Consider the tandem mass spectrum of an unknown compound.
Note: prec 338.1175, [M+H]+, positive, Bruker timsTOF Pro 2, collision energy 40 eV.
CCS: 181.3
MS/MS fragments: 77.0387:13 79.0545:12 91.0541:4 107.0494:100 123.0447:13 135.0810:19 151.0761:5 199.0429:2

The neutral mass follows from [M+H]+ as 338.1175 - 1.0073 = 337.1102 Da.
Formula: C15H19N3O4S, +1.8 ppm, RDBE 8 (one of 68 candidates at 10 ppm).
With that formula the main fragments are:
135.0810 C9H11O+, loss of C6H9N3O3S
107.0494 C7H7O+, loss of C8H13N3O3S
91.0541 C7H7+, loss of C8H13N3O4S
79.0545 C6H7+, loss of C9H13N3O4S
77.0387 C6H5+, loss of C9H15N3O4S; phenyl
The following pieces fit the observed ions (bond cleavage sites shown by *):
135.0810 *c1ccc(OCC)cc1C
107.0494 *Oc1ccc(*)c(C)c1
91.0541 *c1ccc(*)c(C)c1
Best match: N-[(3-cyclopropyl-1,2,4-oxadiazol-5-yl)methyl]-4-ethoxy-2-methylbenzene-1-sulfonamide (C15H19N3O4S), SMILES CCOc1ccc(S(=O)(=O)NCc2nc(C3CC3)no2)c(C)c1
